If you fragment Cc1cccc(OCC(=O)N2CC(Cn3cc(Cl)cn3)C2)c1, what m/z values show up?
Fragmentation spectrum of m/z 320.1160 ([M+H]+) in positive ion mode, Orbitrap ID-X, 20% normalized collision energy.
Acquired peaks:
mass: [141.021, 155.037, 173.048, 218.118, 320.116]
relInt: [11.5, 2.3, 4.7, 7.6, 100.0]
ann: ["C6H6ClN2+", "C7H8ClN2+", null, "C13H16NO2+", "C16H19ClN3O2+"]
